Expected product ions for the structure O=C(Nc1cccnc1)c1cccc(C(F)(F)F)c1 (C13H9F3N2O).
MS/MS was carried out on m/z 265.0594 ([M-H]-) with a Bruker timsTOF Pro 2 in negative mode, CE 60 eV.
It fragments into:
- 91.030=119 <C5H3N2->
- 105.015=650 <C7H2F->
- 119.025=76 <C6H3N2O->
- 125.021=592 <C7H3F2->
- 145.027=1000 <C7H4F3->
CCS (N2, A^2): 153.5
